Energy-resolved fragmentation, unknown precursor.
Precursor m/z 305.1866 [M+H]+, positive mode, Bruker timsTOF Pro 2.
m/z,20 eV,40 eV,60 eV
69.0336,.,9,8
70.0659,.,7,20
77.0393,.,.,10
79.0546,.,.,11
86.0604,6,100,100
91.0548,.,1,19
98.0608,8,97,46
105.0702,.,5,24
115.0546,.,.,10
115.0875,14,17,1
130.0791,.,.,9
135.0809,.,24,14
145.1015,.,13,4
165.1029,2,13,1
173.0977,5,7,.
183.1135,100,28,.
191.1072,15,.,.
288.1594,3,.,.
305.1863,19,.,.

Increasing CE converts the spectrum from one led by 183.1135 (C9H15N2O2+) to one led by 86.0604 (C4H8NO+).
FRAGMENTS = 191.1072 C12H15O2+; 183.1135 C9H15N2O2+; 165.1029 C9H13N2O+; 145.1015 C11H13+; 135.0809 C9H11O+; 115.0875 C5H11N2O+; 105.0702 C8H9+; 98.0608 C5H8NO+
FORMULA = C17H24N2O3
SMILES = Cc1ccc(OCCCC(=O)NC2CCC(=O)NC2)cc1C
